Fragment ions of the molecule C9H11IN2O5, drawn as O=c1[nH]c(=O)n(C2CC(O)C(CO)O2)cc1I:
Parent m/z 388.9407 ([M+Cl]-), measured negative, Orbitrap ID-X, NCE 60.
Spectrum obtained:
41.9981:100[CNO-] 119.0498:42 126.9046:51[I-] 133.0655:2 163.0031:2 175.0033:3 236.9159:37[C4H2IN2O2-]
